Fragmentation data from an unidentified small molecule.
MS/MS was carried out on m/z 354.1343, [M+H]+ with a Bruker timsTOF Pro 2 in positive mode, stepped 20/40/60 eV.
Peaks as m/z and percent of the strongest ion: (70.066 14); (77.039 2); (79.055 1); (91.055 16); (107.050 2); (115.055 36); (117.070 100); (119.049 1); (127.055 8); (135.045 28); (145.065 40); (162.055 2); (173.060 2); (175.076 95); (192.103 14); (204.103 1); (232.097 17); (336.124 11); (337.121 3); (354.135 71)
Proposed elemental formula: C20H19NO5. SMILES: c1cc(CC(=O)N2CCCC2c2ccc3c(c2)OCO3)cc(C(=O)O)c1.
